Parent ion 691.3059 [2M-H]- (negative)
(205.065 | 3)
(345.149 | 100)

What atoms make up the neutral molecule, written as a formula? C15H26N2O5S. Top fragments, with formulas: 345.149 C15H25N2O5S-, 205.065 C7H13N2O3S-. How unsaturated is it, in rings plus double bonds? 4. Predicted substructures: carboxylic acid, amide, sulfonamide, piperidine. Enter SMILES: CS(=O)(=O)N1CCC(C(=O)NC2(CC(=O)O)CCCCC2)CC1. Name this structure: 2-[1-(1-methanesulfonylpiperidine-4-amido)cyclohexyl]acetic acid. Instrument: Bruker timsTOF Pro 2. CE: 40 eV. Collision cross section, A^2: 259.4.
